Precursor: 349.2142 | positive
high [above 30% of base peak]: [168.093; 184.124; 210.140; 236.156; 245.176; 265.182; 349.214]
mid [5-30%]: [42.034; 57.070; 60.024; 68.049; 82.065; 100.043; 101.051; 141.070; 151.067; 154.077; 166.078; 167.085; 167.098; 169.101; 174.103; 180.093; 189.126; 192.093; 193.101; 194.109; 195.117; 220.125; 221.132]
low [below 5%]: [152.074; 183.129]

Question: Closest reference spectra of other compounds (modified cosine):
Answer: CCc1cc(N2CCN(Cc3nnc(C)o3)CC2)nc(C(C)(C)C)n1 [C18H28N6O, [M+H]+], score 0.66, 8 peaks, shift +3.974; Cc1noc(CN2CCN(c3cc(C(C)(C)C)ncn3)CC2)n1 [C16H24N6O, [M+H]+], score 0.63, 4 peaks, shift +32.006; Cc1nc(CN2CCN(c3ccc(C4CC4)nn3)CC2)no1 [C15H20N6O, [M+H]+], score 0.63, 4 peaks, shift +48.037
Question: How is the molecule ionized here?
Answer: [M+H]+
Question: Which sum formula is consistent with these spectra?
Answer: C17H25FN6O
Question: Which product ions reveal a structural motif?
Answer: 57.070 = butyl cation
Question: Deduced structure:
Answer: CC(C)(C)c1nc(C)c(F)c(N2CCN(Cc3noc(C)n3)CC2)n1
Question: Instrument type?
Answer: Orbitrap ID-X, MSn scans merged into one pseudo-MS2
Question: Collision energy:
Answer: stepped or merged NCE 20/40/45/60
